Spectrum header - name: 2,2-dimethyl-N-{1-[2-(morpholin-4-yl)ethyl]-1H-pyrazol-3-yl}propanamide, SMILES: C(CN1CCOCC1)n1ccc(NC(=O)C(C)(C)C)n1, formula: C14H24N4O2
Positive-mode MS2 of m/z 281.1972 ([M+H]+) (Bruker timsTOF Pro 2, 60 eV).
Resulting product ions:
strong (>30%): 70.066 [C4H8N+] 114.092 [C6H12NO+]
medium (5-30%): 84.081 [C5H10N+] 86.097 [C5H12N+]
weak (<5%): 68.050 [C4H6N+]
CCS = 165.9
